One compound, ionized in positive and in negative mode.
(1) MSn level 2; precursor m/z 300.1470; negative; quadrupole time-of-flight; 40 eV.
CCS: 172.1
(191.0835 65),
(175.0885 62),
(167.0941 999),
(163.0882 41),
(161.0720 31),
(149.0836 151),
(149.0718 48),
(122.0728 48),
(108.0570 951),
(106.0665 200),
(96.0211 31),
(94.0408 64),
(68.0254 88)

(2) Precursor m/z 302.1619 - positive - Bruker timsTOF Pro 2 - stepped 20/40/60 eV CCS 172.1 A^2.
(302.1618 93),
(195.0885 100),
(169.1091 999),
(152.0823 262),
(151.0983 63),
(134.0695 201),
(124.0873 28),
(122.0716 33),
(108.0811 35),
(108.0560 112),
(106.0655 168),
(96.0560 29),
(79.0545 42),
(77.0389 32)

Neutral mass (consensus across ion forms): 301.1543 from 300.1470 as [M-H]-, 301.1546 from 302.1619 as [M+H]+
What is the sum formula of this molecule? C15H19N5O2. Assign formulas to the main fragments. from the [M-H]- precursor, 167.0941 C7H11N4O-, 149.0836 C7H9N4-, 108.0570 C5H6N3-, 106.0665 C7H8N-, 68.0254 C2H2N3-. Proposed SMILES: O=C(NCC1CCC(c2ncn[nH]2)O1)c1[nH]ccc1C1CC1.
